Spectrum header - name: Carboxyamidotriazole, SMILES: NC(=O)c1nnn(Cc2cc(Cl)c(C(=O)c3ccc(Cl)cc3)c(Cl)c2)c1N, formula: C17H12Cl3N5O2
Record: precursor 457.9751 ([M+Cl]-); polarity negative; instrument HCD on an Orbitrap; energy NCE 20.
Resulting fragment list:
peak_list = [
    (421.9971,1.00),
    (110.0356,0.68),
    (350.9847,0.18)
]
